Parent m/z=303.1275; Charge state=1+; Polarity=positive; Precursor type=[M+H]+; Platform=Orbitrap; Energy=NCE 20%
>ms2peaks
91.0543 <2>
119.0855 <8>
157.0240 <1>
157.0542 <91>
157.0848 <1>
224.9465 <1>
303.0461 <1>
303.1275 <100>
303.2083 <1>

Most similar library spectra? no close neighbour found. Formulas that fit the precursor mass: C15H24ClO2P (-0.1 ppm), C15H18N4OS (+0.3 ppm), C7H20ClFN8S (-0.6 ppm), C12H19FN4O2S (-3.5 ppm), C9H21Cl2FN6 (+4.5 ppm); 19 CHNOPSFCl formulas within 5 ppm. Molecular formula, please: C15H18N4OS. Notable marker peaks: 91.0543 = benzyl/tropylium. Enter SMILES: CCC(C(=O)Nc1nnc2n1CCCS2)c1ccccc1. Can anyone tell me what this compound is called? 2-phenyl-N-{5H,6H,7H-[1,2,4]triazolo[3,4-b][1,3]thiazin-3-yl}butanamide.
